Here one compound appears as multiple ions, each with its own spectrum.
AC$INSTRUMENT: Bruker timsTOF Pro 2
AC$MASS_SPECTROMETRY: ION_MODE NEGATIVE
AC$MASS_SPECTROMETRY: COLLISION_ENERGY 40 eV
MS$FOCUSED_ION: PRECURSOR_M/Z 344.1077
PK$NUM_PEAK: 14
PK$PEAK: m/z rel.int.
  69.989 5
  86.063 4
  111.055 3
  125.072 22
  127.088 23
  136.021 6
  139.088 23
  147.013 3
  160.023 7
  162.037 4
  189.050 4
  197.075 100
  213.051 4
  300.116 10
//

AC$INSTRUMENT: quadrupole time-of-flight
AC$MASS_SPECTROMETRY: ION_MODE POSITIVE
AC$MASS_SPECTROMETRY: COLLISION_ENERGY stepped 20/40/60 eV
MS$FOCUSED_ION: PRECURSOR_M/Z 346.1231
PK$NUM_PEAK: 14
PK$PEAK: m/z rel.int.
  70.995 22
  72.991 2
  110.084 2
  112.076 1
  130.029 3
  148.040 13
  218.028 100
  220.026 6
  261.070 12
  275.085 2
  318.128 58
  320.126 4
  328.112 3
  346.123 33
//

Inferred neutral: 345.1150 from 344.1077 as [M-H]-; 345.1158 from 346.1231 as [M+H]+
What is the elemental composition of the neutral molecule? C17H19N3O3S
Which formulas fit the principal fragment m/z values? from the [M+H]+ precursor, 318.128 C16H20N3O2S+; 261.070 C13H13N2O2S+; 218.028 C11H8NO2S+
Putative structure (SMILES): CC1(C)C(=O)NCCN1Cc1csc(-c2cccc(C(=O)O)c2)n1
